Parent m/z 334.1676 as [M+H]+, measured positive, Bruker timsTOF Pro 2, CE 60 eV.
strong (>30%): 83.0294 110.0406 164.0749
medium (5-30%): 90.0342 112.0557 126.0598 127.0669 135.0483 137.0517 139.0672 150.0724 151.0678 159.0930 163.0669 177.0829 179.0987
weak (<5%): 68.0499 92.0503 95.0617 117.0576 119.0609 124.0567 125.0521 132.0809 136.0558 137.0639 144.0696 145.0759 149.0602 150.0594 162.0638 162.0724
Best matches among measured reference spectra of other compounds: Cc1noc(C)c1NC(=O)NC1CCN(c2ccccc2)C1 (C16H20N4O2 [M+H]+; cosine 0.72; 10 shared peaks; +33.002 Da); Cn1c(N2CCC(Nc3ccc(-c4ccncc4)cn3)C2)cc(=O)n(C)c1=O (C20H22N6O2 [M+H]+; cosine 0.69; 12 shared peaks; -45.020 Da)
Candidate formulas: C16H20FN5O2 (+0.7 ppm), C17H24N3O2P (-0.9 ppm), C12H25F2NO7 (+1.2 ppm), C18H24ClN3O (-1.4 ppm), C10H22F3N5O4 (-6.2 ppm); 34 CHNOPSFCl formulas within 10 ppm
Molecular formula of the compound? C16H20FN5O2
Determine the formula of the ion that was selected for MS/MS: C16H21FN5O2+
Compute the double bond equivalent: 9
2D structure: Cc1cnc(NC2CCN(c3cc(=O)n(C)c(=O)n3C)C2)c(F)c1
